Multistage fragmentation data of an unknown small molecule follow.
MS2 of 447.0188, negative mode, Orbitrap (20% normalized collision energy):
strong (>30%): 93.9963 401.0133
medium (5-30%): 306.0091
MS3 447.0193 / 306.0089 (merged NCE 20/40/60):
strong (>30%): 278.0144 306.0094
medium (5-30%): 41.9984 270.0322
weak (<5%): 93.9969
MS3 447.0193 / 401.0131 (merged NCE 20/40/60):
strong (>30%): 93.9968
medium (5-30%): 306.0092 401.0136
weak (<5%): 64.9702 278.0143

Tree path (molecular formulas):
C17H17Cl2N2O6S-, minus C2H7NO4S gives C15H10Cl2NO2-
C17H17Cl2N2O6S-, minus CH2O2 gives C16H15Cl2N2O4S-
1. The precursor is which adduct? [M+HCOO]-
2. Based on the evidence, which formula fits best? C16H16Cl2N2O4S
3. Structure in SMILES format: CNS(=O)(=O)c1cc(C(=O)N2CCc3c(Cl)cc(Cl)cc3C2)c(C)o1
